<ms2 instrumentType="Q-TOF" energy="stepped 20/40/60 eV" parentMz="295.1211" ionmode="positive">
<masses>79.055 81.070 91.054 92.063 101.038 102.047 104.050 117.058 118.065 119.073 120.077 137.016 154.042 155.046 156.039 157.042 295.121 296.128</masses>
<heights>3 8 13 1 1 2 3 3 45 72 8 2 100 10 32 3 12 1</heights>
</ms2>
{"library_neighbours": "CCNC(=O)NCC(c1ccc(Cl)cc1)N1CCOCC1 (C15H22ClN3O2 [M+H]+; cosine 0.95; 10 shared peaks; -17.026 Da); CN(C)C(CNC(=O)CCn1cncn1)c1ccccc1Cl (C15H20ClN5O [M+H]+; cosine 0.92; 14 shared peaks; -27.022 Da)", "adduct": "[M+H-CH3OH]+", "formula": "C16H23ClN2O3", "diagnostic_ions": "91.054 = benzyl/tropylium", "smiles": "COC(CNC(=O)NC1CCC(O)CC1)c1ccc(Cl)cc1", "name": "1-[2-(4-chlorophenyl)-2-methoxyethyl]-3-(4-hydroxycyclohexyl)urea"}
